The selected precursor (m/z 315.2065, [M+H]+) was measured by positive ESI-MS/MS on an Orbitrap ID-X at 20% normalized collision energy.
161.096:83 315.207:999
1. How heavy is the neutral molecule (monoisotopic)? 314.1994
2. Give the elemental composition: C19H26N2O2
3. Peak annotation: 161.096 C11H13O+
4. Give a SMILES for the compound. O=C1C=C(NNC(=O)c2ccc(C(C)(C)C)cc2)CC(C)(C)C1
5. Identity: 4-tert-butyl-N'-(5,5-dimethyl-3-oxo-1-cyclohexen-1-yl)benzohydrazide
